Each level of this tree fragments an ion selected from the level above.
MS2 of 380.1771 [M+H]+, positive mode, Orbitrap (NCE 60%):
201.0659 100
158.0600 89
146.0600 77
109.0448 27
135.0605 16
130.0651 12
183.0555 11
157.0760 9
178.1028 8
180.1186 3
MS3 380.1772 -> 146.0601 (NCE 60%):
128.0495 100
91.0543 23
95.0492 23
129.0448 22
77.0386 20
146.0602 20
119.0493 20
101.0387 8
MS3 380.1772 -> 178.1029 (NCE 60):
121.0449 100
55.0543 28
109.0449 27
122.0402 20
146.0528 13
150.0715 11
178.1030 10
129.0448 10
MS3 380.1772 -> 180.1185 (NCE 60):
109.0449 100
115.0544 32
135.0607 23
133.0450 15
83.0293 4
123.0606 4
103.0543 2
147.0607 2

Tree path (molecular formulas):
C22H23FN3O2+ -(C13H15FN2O)-> C9H8NO+
C22H23FN3O2+ -(C11H10N2O2)-> C11H13FN+
C22H23FN3O2+ -(C11H8N2O2)-> C11H15FN+
1. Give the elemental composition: C22H22FN3O2
2. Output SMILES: c1cc(C2CCCCN2C(=O)NCc2c[nH]c(=O)c3ccccc23)ccc1F
